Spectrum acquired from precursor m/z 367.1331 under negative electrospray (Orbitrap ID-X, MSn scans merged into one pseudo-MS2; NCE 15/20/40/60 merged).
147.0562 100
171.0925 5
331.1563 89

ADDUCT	[M+Cl]-
NEUTRAL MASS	332.1637
FORMULA	C20H20N4O
FRAGMENTS	331.1563 C20H19N4O-, 171.0925 C11H11N2-, 147.0562 C8H7N2O-
NEUTRAL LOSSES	ClH (hydrogen chloride) to 331.1563
SMILES	Cc1ccc2oc(N3CCC(c4nc5ccccc5[nH]4)CC3)nc2c1
